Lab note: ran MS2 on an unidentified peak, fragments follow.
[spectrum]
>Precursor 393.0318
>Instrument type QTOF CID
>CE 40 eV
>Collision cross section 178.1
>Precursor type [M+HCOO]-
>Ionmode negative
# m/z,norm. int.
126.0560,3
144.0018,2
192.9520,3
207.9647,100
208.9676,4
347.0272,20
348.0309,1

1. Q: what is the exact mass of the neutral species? 348.0347
2. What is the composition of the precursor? C14H15ClFN2O6S-
3. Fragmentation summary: 347.0272 C13H13ClFN2O4S-, 207.9647 C6H4ClFNO2S-, 126.0560 C6H8NO2-
4. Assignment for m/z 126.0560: C6H8NO2-
5. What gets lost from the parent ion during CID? CH2O2 (formic acid from the adduct) to 347.0272
6. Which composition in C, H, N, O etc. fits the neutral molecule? C13H14ClFN2O4S
7. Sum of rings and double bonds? 7
8. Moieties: lactam; alcohol; sulfonamide; benzene ring; aryl fluoride; aryl chloride
9. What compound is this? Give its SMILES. O=C1NCC(O)CC12CN(S(=O)(=O)c1ccc(F)c(Cl)c1)C2
